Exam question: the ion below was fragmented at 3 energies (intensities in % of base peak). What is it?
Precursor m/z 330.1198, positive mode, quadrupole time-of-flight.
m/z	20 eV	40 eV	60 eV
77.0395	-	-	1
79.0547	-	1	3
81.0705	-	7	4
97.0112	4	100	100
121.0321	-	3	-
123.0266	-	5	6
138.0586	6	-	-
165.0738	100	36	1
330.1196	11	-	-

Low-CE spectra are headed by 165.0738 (C10H13S+); high-CE spectra are headed by 97.0112 (C5H5S+).
adduct	[M+H]+
fragments	165.0738 C10H13S+, 97.0112 C5H5S+
formula	C15H23NO3S2
smiles	c1(C2(C(=O)NCCCS(C)(=O)=O)CCCCC2)cccs1
